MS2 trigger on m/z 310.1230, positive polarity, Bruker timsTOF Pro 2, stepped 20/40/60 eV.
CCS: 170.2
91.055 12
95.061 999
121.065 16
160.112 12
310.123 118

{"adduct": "[M+H]+", "candidate_formulas": "C11H17F6NO2 (-2.0 ppm), C12H24NO4PS (-2.1 ppm), C14H19N3O3S (+3.3 ppm), C14H19F4NS (-5.5 ppm); 39 CHNOPSFCl formulas within 10 ppm", "formula": "C14H19N3O3S", "fragments": "95.061 C5H7N2+", "smiles": "c1(OC)ccc(S(=O)(=O)N(C)Cc2nccn2C)c(C)c1"}
